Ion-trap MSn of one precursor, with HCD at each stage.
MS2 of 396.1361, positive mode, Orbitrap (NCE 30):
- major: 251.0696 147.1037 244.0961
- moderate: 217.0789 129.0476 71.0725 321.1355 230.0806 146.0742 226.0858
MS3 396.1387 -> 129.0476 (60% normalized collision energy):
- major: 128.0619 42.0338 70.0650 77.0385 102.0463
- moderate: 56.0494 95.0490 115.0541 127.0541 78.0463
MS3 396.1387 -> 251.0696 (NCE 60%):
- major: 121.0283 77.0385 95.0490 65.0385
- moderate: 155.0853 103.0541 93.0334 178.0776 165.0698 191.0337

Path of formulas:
C21H22N3O3S+ -(C16H13NO3)-> C5H9N2S+
C21H22N3O3S+ -(C5H11N3S)-> C16H11O3+
Note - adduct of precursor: [M+H]+
So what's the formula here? C21H21N3O3S
Assigned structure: CCC(CC(c1ccccc1)c1c(O)c2ccccc2oc1=O)=NNC(N)=S
